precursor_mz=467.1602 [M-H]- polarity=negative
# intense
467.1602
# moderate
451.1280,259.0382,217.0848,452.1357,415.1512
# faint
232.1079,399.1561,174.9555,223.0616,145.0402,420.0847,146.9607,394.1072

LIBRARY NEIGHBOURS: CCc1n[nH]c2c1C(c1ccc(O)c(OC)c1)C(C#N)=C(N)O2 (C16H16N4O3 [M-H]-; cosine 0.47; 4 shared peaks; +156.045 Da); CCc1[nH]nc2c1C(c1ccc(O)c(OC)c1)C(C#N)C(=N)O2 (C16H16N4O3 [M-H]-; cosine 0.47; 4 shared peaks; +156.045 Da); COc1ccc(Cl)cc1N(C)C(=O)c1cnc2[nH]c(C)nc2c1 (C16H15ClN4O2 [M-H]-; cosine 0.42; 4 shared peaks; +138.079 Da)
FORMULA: C23H25ClN6O3
NEUTRAL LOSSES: CH3 (a methyl radical) to 452.1357
RDBE: 14
SMILES: CNC(=O)c1ccccc1Nc1nc(Nc2ccc(N3CCOCC3)cc2OC)ncc1Cl
INSTRUMENT: Orbitrap ID-X
COLLISION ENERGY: NCE 20/45/60 merged
